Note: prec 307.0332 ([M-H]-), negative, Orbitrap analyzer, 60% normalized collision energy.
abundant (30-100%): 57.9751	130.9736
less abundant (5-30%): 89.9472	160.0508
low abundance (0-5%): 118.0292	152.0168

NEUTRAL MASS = 308.0402
FORMULA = C12H12N4O2S2
SMILES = Cc1nnc(SCC(=O)Nc2oc(C)c(C)c2C#N)s1
